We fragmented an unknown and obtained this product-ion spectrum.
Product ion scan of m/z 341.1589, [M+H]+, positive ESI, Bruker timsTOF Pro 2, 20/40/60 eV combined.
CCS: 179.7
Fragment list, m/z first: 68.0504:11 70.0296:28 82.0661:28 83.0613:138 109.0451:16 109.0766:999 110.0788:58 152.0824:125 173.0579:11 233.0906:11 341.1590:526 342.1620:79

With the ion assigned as [M+H]+, the free molecule has mass 341.1589 - 1.0073 = 340.1516.
50 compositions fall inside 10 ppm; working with C16H19F3N4O (+1.6 ppm; RDBE 8).
Fragment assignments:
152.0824 C7H10N3O+, loss of C9H10F3N
83.0613 C4H7N2+, loss of C12H13F3N2O
Proposed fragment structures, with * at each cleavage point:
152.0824 *C(=O)NC(C)c1cnn(C)c1
83.0613 *c1cnn(C)c1
Assigned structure CC(NC(=O)NCC(c1ccccc1)C(F)(F)F)c1cnn(C)c1; molecular formula C16H19F3N4O.
